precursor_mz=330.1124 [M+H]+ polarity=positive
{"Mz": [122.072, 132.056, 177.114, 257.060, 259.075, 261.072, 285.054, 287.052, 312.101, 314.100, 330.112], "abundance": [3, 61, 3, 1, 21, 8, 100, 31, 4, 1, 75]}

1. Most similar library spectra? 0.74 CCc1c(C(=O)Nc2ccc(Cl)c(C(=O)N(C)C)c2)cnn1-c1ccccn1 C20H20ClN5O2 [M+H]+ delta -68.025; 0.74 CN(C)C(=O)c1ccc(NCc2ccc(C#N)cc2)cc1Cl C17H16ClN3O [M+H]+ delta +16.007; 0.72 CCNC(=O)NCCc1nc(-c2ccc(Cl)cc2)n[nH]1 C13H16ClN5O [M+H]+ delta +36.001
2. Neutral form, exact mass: 329.1043
3. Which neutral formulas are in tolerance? C13H17ClFN5O2 (-1.1 ppm), C16H16ClN5O (+2.4 ppm), C13H16FN3O6 (+8.5 ppm); 62 CHNOPSFCl formulas within 10 ppm
4. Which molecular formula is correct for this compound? C16H16ClN5O
5. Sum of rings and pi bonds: 11
6. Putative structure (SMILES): CCNC(=O)c1cc(Cl)ccc1NCc1cn2cccnc2n1
7. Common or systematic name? 5-chloro-N-ethyl-2-[({imidazo[1,2-a]pyrimidin-2-yl}methyl)amino]benzamide
8. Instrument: Bruker timsTOF Pro 2
9. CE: 20 eV
10. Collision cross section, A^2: 176.8
